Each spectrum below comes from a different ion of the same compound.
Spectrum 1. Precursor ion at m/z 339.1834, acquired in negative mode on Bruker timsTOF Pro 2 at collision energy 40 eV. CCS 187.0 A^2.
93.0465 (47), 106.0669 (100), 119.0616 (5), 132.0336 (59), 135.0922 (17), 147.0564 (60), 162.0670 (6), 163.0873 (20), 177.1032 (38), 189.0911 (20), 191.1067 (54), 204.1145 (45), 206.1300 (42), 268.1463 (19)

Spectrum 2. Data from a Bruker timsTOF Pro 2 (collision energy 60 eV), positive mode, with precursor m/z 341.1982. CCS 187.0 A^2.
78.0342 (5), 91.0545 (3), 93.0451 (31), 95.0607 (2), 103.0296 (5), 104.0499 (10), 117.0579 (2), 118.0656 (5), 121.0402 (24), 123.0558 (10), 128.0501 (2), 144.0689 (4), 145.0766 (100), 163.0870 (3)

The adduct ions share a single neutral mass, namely 340.1907 from 339.1834 as [M-H]-, 340.1909 from 341.1982 as [M+H]+.
Q: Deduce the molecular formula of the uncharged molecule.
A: C19H24N4O2
Q: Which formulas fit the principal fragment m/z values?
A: from the [M+H]+ precursor, 145.0766 C9H9N2+; 123.0558 C6H7N2O+; 121.0402 C6H5N2O+; 104.0499 C7H6N+; 93.0451 C5H5N2+
Q: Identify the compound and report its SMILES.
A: Cc1ccc(NC(=O)CN(C)C(=O)c2cccnc2NC(C)C)cc1
